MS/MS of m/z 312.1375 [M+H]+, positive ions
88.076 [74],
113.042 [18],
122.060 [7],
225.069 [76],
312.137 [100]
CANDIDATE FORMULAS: C14H21N3O3S (-0.4 ppm), C15H14FN7 (+2.4 ppm), C11H22FN3O4S (-4.1 ppm); 16 CHNOPSFCl formulas within 5 ppm
FORMULA: C14H21N3O3S
SMILES: O=C(NCC1(N2CCOCC2)CCSCC1)c1ccno1
INSTRUMENT: Orbitrap ID-X
COLLISION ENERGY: 20% (normalized)
